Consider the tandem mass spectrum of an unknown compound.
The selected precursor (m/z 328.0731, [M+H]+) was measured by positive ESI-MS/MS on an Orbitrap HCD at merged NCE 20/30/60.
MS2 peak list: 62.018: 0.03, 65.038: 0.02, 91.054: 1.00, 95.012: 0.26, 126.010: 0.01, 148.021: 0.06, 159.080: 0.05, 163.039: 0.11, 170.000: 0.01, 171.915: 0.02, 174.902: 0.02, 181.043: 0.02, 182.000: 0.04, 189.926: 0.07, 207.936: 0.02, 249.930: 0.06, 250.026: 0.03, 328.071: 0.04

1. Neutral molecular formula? C18H14ClNO3
2. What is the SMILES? O=C(Nc1cc(Cl)ccc1OCc1ccccc1)c1ccco1
